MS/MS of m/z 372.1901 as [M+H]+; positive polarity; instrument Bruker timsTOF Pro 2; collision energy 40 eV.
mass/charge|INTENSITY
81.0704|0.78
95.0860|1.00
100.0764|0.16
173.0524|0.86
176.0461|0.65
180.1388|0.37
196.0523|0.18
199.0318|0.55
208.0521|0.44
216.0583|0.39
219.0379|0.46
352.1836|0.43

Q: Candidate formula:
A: C18H24F3N3O2
Q: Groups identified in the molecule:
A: methoxy, urea, pyridine, pyrrolidine, trifluoromethyl
Q: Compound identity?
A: 2-cyclohexyl-N-[6-methoxy-2-(trifluoromethyl)pyridin-3-yl]pyrrolidine-1-carboxamide
Q: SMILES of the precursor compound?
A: COc1ccc(NC(=O)N2CCCC2C2CCCCC2)c(C(F)(F)F)n1
